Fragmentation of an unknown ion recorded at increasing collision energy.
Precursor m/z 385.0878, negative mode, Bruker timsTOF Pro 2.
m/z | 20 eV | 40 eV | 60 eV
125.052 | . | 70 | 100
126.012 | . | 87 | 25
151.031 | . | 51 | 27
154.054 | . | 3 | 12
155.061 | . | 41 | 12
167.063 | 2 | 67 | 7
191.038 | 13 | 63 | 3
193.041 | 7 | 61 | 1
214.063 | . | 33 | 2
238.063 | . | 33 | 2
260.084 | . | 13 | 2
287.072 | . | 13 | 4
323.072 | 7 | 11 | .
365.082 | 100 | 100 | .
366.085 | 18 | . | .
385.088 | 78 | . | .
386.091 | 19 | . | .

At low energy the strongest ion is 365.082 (C19H14ClN4O2-), but at high energy 125.052 (C6H6FN2-) outgrows it.
State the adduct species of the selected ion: [M-H]-. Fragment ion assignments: 365.082 C19H14ClN4O2-; 260.084 C13H11FN3O2-; 238.063 C13H8N3O2-; 193.041 C9H6FN2O2-; 191.038 C10H8ClN2-; 167.063 C8H8FN2O-; 155.061 C10H7N2-; 125.052 C6H6FN2-. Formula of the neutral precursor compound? C19H16ClFN4O2. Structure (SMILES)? C(C)(=O)Nc1ccc(F)c(NC(=O)c2cnn(-c3ccccc3Cl)c2C)c1.
